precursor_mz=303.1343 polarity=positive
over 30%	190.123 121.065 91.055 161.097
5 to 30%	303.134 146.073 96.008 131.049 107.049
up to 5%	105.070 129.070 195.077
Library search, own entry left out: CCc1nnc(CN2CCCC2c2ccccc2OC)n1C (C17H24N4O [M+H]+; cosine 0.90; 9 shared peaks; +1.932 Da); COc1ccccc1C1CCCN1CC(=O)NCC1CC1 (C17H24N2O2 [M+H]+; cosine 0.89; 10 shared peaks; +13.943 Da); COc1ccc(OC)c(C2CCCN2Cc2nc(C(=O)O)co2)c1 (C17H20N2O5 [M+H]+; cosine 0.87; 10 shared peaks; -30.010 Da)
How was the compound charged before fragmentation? [M+H]+
Which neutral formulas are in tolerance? C16H18N2O4 (+1.2 ppm), C7H17F3N8S (+7.0 ppm), C16H19ClN4 (-9.3 ppm); 41 CHNOPSFCl formulas within 10 ppm
What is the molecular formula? C16H18N2O4
Parent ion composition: C16H19N2O4+
Which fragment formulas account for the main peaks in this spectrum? 190.123 C12H16NO+, 121.065 C8H9O+, 91.055 C7H7+
Can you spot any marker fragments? 91.055 = benzyl/tropylium
Report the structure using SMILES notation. COc1ccccc1C1CCCN1Cc1nc(C(=O)O)co1
Instrument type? Bruker timsTOF Pro 2
CE: 20/40/60 eV combined
CCS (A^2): 166.2
